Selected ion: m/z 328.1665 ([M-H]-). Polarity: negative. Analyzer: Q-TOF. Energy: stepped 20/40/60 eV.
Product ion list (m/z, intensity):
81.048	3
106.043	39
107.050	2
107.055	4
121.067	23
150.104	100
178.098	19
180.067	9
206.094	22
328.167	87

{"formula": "C18H23N3O3", "groups": "amide; methoxy; benzene ring; piperidine; pyrazole", "smiles": "C1C(c2ccn[nH]2)CCCN1C(=O)COCc1cccc(OC)c1", "name": "2-[(3-methoxyphenyl)methoxy]-1-[3-(1H-pyrazol-5-yl)piperidin-1-yl]ethan-1-one"}
